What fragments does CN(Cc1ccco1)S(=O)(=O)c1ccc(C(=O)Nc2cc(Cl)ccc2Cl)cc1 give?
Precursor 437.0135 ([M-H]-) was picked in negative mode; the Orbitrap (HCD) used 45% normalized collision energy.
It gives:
# peak_mz | RelativeIntensity | Ion
262.9911 | 100 | 
170.0277 | 9 | C7H8NO2S-
185.9514 | 9 | C7H2Cl2NO-
437.0150 | 6 | C19H15Cl2N2O4S-
292.0179 | 4 | 
187.9673 | 3 | C7H4Cl2NO-
174.0229 | 3 | C6H8NO3S-
135.0082 | 3 | 
139.9935 | 3 | 
141.0011 | 3 | C6H5O2S-
231.0089 | 2 | 
